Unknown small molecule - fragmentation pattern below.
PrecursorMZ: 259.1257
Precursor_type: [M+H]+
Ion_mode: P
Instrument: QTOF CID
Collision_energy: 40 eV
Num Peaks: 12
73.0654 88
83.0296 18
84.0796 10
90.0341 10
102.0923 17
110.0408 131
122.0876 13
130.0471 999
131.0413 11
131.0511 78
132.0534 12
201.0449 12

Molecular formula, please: C12H16F2N2O2
Identify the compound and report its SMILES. CC(C)(CO)NCC(=O)Nc1ccc(F)cc1F
